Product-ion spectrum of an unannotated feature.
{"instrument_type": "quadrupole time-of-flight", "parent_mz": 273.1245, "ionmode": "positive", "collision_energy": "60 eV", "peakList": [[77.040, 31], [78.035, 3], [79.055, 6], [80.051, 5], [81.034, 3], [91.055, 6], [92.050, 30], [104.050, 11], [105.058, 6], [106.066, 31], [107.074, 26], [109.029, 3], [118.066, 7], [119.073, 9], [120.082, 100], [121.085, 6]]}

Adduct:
[M+H]+
Provide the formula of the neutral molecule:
C15H16N2O3
Which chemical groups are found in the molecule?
amide, phenol, benzene ring, pyridine
Please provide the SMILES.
Cc1ccc(CCNC(=O)c2cc(O)cc(O)c2)cn1
